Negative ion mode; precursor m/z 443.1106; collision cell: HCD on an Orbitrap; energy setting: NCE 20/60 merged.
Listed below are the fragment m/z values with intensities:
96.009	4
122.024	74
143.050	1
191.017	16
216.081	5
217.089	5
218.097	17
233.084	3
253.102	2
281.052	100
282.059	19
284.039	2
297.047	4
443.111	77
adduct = [M-H]-
precursor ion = C22H23N2O4S2-
formula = C22H24N2O4S2
rdbe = 12
groups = aniline nitrogen; sulfonamide; benzene ring
smiles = O=S(=O)(Nc1ccc(S(=O)(=O)NC2CCCCC2)cc1)c1ccc2ccccc2c1
name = N-{4-[(cyclohexylamino)sulfonyl]phenyl}-2-naphthalenesulfonamide
